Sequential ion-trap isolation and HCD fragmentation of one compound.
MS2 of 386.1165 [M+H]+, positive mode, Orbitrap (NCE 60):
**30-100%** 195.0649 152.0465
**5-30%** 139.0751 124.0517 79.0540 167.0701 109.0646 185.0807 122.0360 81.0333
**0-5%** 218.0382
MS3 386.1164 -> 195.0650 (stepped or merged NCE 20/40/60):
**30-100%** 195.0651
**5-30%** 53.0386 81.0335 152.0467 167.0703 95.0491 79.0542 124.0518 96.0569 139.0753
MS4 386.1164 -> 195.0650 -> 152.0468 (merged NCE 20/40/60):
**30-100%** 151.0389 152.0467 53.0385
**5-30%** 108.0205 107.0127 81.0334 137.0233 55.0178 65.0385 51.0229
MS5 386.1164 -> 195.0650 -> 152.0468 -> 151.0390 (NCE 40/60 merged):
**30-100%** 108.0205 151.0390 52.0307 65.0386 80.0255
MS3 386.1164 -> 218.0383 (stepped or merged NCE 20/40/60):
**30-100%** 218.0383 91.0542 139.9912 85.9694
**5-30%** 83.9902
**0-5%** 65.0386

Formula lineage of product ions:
C19H20N3O4S+ -(C9H9N3S)-> C10H11O4+ -(C2H3O)-> C8H8O3+ -(H)-> C8H7O3+
C19H20N3O4S+ -(C9H12O3)-> C10H8N3OS+
{"formula": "C19H19N3O4S", "smiles": "COc1cc(C(=O)Nc2nnc(Cc3ccccc3)s2)cc(OC)c1OC", "name": "N-(5-benzyl-1,3,4-thiadiazol-2-yl)-3,4,5-trimethoxybenzamide"}
